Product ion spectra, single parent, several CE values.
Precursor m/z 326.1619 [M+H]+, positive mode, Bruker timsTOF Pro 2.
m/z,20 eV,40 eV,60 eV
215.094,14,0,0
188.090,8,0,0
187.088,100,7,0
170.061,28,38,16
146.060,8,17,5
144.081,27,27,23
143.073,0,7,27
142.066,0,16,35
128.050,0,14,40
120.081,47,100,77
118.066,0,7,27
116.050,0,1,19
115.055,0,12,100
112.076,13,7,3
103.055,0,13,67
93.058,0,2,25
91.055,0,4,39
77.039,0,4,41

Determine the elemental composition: C17H19N5O2
Top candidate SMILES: CC(NC(=O)C1=CCCC1)c1ccc(-n2cc(C(N)=O)nn2)cc1
What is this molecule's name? 1-(4-{1-[(cyclopent-1-en-1-yl)formamido]ethyl}phenyl)-1H-1,2,3-triazole-4-carboxamide
